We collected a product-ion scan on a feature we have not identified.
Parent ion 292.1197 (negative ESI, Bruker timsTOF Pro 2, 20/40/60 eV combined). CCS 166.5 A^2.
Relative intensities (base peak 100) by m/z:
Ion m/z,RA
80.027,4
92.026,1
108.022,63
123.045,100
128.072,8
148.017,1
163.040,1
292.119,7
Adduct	[M-H]-
Formula	C15H19NO5
Groups	carboxylic acid; amide; methoxy; benzene ring; pyrrolidine
Smiles	COc1cccc(OCC(=O)N2CCCC2(C)C(=O)O)c1
Name	1-[2-(3-methoxyphenoxy)acetyl]-2-methylpyrrolidine-2-carboxylic acid
